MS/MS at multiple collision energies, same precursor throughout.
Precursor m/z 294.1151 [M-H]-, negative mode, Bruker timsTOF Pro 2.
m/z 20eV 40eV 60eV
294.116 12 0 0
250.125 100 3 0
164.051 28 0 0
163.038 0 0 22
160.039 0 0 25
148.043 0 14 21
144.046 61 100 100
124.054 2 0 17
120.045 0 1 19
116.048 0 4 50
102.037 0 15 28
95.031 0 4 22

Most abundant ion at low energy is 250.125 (C14H17FNO2-); at high energy it is 144.046 (C9H6NO-).
Assign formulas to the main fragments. 250.125 C14H17FNO2-, 163.038 C9H7O3-, 160.039 C9H6NO2-, 144.046 C9H6NO-, 120.045 C7H6NO-, 95.031 C6H4F-. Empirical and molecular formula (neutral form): C15H18FNO4. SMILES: O=C(O)Cc1ccc(NC(=O)COC2CCCC2)cc1F.
